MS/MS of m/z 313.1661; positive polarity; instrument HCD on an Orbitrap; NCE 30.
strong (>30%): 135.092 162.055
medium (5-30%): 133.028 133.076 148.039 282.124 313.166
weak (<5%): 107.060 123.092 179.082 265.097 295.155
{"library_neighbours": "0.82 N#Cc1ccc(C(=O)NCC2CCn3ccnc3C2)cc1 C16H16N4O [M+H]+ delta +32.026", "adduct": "[M+H]+", "candidate_formulas": "C8H22FN8O2P (+0.3 ppm), C17H20N4O2 (+0.6 ppm), C14H24ClF3N2 (+2.6 ppm), C12H21ClN8 (+3.4 ppm), C16H24O6 (+4.9 ppm); 16 CHNOPSFCl formulas within 5 ppm", "formula": "C17H20N4O2", "fragments": "282.124 C16H16N3O2+, 162.055 C9H8NO2+, 135.092 C8H11N2+", "groups": "amide; benzene ring; piperidine; pyrazole", "smiles": "CNC(=O)c1cccc(C(=O)N2CCCCC2c2ccn[nH]2)c1"}
